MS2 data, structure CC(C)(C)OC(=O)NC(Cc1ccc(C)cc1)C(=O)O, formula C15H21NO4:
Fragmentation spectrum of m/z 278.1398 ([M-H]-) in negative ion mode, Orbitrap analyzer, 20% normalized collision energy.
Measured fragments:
S >30%: 204.0657 | M 5-30%: 41.9981; 161.0601
